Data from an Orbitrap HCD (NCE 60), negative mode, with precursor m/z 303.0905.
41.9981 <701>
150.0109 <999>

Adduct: [M-H]-
Formula: C16H17ClN2O2
Smiles: O=C(c1cc2ccc(Cl)cc2[nH]1)N1CC(C2CCOC2)C1
